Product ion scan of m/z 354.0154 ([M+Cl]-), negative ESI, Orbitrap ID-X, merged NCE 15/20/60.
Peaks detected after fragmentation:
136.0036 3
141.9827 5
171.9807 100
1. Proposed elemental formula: C12H14ClNO7
2. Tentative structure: c1(OC2OC(C)C(O)C(O)C2O)ccc([N+](=O)[O-])cc1Cl
